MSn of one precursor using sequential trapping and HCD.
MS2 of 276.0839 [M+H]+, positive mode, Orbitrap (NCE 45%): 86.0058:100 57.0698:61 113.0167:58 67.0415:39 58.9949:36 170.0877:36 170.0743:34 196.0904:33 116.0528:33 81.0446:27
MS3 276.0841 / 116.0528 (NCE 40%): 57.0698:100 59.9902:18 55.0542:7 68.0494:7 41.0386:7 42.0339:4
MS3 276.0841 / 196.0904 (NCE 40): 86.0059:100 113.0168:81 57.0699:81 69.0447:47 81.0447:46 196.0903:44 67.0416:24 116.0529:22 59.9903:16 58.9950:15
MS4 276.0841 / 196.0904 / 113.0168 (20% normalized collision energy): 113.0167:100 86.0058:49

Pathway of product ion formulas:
C10H18N3O2S2+, minus CH4O2S gives C9H14N3S+
Predicted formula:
C10H17N3O2S2
What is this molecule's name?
3-tert-butyl-5-(3-methanesulfonylazetidin-1-yl)-1,2,4-thiadiazole
Assigned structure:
CC(C)(C)c1nsc(N2CC(S(C)(=O)=O)C2)n1
